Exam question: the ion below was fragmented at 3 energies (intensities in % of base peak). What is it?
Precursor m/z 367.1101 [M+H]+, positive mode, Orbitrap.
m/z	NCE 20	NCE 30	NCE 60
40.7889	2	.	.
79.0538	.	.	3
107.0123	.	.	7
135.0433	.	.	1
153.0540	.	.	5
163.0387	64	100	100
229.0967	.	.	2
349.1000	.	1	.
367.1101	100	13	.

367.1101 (C20H19N2O3S+) rules the low-energy spectrum, and 163.0387 (C9H7O3+) rules the high-energy one.
Identify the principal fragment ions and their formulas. 163.0387 C9H7O3+. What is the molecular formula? C20H18N2O3S. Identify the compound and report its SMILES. Cc1ccc(-c2csc(NC(=O)c3ccc4c(c3)OCCO4)n2)c(C)c1.
